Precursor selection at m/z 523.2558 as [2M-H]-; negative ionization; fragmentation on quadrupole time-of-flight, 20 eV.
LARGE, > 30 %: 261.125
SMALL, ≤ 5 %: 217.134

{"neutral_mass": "262.1317", "formula": "C14H18N2O3", "fragments": "261.125 C14H17N2O3-", "smiles": "OC(=O)CC1CCCN(C(=O)c2ccncc2)CC1"}
